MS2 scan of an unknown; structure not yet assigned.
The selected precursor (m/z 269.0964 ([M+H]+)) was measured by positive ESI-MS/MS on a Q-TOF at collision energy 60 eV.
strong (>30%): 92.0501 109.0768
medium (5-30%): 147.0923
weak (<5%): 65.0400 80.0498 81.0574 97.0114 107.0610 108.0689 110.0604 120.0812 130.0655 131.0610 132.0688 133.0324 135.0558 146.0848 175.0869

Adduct [M+H]+ -> M = 269.0964 - 1.0073 = 268.0891 Da
Of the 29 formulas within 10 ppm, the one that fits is C12H16N2O3S (+3.6 ppm, RDBE 6).
Annotated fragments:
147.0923 C9H11N2+, loss of C3H6O3S
135.0558 C7H7N2O+, loss of C5H10O2S
133.0324 C5H9O2S+, loss of C7H8N2O
132.0688 C8H8N2+, loss of C4H9O3S
110.0604 C6H8NO+, loss of C6H9NO2S
109.0768 C6H9N2+, loss of C6H8O3S
92.0501 C6H6N+, loss of C6H11NO3S
Explained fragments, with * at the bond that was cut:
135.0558 *C(=O)Nc1ccc(C)cn1
133.0324 *CC1CCS(=O)(=O)C1
109.0768 *Nc1ccc(C)cn1
92.0501 *c1ccc(C)cn1
We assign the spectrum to 2-(1,1-dioxo-1lambda6-thiolan-3-yl)-N-(5-methylpyridin-2-yl)acetamide, formula C12H16N2O3S, SMILES Cc1ccc(NC(=O)CC2CCS(=O)(=O)C2)nc1.
